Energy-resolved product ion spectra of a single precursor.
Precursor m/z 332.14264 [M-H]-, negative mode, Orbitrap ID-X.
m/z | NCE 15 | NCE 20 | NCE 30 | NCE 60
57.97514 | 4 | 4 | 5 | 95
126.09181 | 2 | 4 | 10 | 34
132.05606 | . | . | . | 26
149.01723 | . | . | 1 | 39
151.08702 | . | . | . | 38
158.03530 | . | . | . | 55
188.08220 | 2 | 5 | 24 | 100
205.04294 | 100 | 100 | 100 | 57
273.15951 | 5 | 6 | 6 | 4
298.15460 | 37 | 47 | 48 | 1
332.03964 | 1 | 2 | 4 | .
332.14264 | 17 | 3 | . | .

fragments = 205.04294 C10H9N2OS-, 151.08702 C8H11N2O-, 149.01723 C7H5N2S-, 126.09181 C7H12NO-, 57.97514 CNS-
formula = C17H23N3O2S
smiles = CCC(=O)Nc1cccc(NC(=S)NC(=O)C2CCCCC2)c1
